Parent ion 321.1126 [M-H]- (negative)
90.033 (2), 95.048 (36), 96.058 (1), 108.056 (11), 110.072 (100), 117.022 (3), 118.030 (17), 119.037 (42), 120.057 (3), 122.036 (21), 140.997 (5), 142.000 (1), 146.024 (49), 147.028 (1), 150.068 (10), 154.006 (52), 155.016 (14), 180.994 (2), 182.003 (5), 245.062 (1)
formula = C15H19ClN4O2
smiles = CCOc1c(Cl)cccc1NCC(=O)Nc1cc(C)nn1C
instrument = Bruker timsTOF Pro 2
collision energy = 40 eV
ccs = 180.9
